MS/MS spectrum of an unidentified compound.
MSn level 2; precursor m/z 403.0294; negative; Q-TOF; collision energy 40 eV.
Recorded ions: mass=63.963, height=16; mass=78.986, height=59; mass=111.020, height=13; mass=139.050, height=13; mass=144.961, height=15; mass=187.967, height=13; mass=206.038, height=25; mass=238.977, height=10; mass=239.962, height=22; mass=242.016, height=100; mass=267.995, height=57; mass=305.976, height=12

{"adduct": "[M-H]-", "formula": "C16H18Cl2N2O4S", "name": "1-(3,4-dichlorobenzoyl)-N-(1,1-dioxo-1lambda6-thiolan-3-yl)pyrrolidine-2-carboxamide", "smiles": "O=C(NC1CCS(=O)(=O)C1)C1CCCN1C(=O)c1ccc(Cl)c(Cl)c1"}
